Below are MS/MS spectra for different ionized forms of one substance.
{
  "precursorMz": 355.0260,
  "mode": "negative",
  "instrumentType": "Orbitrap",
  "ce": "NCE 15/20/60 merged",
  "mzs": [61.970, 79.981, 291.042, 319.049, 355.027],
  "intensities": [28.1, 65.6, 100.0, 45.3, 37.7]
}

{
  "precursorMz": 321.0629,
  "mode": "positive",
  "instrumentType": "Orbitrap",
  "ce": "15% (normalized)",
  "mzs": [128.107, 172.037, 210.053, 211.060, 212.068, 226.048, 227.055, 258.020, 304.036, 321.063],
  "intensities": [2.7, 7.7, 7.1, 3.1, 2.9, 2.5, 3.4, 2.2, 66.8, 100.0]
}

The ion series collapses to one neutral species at 320.0566 from 355.0260 as [M+Cl]-, 320.0556 from 321.0629 as [M+H]+.
So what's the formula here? C11H11F3N4O2S. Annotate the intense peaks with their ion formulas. from the [M+H]+ precursor, 304.036 C11H9F3N3O2S+. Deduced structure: NS(=O)(=O)CCc1cn(-c2ccccc2C(F)(F)F)nn1.
